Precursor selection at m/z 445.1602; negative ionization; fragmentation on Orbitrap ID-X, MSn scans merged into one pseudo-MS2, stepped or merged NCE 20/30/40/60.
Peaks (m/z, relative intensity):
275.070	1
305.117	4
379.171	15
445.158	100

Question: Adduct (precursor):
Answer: [M+Cl]-
Question: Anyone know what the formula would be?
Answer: C22H28F2O5
Question: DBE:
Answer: 8
Question: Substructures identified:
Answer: ketone; alcohol; steroid-type tetracycle
Question: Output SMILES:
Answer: CC1CC2C3CC(F)C4=CC(=O)C=CC4(C)C3(F)C(O)CC2(C)C1(O)C(=O)CO
